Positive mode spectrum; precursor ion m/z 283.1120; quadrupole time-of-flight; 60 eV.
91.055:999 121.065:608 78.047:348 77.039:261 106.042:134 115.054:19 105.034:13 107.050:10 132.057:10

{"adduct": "[M+H]+", "candidate_formulas": "C10H19FN2O4S (-0.8 ppm), C13H18N2O3S (+3.2 ppm), C14H11FN6 (+6.4 ppm), C12H21Cl2FN2 (-6.6 ppm); 31 CHNOPSFCl formulas within 10 ppm", "formula": "C13H18N2O3S", "diagnostic_ions": "91.055 = benzyl/tropylium, 77.039 = phenyl", "smiles": "CNC(=O)NC(=O)C(C)SCc1cccc(OC)c1", "name": "1-(2-{[(3-methoxyphenyl)methyl]sulfanyl}propanoyl)-3-methylurea"}
